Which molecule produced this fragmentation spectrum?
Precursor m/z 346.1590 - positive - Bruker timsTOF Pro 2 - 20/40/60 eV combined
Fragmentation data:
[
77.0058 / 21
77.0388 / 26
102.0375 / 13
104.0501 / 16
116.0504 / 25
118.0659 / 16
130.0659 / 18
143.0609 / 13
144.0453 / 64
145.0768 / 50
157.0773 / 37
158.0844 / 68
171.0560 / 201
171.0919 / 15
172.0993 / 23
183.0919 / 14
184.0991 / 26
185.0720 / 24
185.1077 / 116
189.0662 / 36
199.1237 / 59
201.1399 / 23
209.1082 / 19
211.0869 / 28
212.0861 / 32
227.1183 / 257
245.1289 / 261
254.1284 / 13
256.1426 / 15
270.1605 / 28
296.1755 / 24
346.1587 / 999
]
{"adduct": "[M+H]+", "precursor_ion": "C18H24N3O2S+", "fragments": "227.1183 C14H15N2O+; 212.0861 C9H14N3OS+; 199.1237 C13H15N2+; 185.1077 C12H13N2+; 171.0560 C10H7N2O+; 145.0768 C9H9N2+", "diagnostic_ions": "77.0388 = phenyl", "formula": "C18H23N3O2S", "rdbe": "9", "smiles": "CC(C)(C)c1nn(-c2ccccc2)cc1C(=O)N1CCS(=O)CC1", "name": "4-(3-tert-butyl-1-phenyl-1H-pyrazole-4-carbonyl)-1lambda4-thiomorpholin-1-one"}
